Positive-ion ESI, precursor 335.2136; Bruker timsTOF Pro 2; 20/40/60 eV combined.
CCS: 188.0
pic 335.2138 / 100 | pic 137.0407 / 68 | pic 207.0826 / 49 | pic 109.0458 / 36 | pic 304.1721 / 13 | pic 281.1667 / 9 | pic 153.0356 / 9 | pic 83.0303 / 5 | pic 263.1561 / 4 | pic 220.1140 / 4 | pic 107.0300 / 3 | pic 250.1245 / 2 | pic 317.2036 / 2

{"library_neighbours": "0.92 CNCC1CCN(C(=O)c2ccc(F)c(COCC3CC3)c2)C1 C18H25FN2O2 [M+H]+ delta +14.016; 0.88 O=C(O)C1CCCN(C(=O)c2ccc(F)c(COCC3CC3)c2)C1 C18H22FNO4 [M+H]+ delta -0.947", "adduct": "[M+H]+", "formula": "C19H27FN2O2", "fragments": "304.1721 C18H23FNO2+; 281.1667 C15H22FN2O2+; 207.0826 C12H12FO2+; 137.0407 C8H6FO+; 109.0458 C7H6F+", "neutral_losses": "CH5N (methylamine) to 304.1721", "rdbe": "7", "smiles": "CNCC1CCCN(C(=O)c2ccc(F)c(COCC3CC3)c2)C1", "name": "[(1-{3-[(cyclopropylmethoxy)methyl]-4-fluorobenzoyl}piperidin-3-yl)methyl](methyl)amine"}
